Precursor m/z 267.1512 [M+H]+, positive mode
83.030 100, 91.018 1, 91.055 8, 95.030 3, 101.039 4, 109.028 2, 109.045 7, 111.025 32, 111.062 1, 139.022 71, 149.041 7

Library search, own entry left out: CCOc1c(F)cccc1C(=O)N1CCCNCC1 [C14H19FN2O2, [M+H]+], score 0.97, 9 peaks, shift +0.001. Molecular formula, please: C14H19FN2O2. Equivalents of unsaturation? 6. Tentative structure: CCOc1c(F)cccc1C(=O)N1CCC(CN)C1. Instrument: Bruker timsTOF Pro 2. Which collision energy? 60 eV. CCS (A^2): 157.6.
